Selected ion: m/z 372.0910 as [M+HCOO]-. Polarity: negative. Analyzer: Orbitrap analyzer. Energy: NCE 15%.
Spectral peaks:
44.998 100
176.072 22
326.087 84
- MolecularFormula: C18H17NO3S
- Which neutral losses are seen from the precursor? CH2O2 (formic acid from the adduct) to 326.087
- Candidate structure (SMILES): Cc1ccccc1C(=O)NCC(O)c1ccc(-c2ccsc2)o1
